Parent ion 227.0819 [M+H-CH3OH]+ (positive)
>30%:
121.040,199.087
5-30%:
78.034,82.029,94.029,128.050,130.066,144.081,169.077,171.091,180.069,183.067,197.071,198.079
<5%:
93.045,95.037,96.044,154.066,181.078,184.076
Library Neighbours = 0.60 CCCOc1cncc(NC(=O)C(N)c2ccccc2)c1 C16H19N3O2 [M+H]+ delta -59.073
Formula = C14H14N2O3
Neutral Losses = CO (carbon monoxide) to 199.087, CH2O (formaldehyde) to 197.071
Smiles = COC(C(=O)Nc1cnccc1O)c1ccccc1
Instrument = Bruker timsTOF Pro 2
Collision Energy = 40 eV
Ccs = 150.8
